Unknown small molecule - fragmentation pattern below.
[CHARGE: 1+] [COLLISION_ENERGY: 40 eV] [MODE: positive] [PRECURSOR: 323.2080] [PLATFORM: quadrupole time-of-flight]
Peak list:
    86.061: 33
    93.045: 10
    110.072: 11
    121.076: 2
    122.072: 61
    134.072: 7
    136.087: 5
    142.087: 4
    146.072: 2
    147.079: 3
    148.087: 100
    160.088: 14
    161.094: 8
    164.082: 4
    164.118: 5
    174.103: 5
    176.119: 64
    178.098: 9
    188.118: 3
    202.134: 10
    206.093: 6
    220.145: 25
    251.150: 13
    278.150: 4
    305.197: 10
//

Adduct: [M+H]+
Formula: C16H26N4O3
Smiles: Cc1ccnc(N2CC(COCC(=O)N(C)C)OC(C)(C)C2)n1
